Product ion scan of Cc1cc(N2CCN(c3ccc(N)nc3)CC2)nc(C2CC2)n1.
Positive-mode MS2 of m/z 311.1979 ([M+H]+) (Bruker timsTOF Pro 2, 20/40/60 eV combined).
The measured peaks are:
strong (>30%): 176.1188 311.1987
medium (5-30%): 107.0609 117.0452 133.0767 202.1345
weak (<5%): 80.0497 108.0579 109.0764 134.0717 135.0922 136.0883 149.1078 162.1032 178.1344
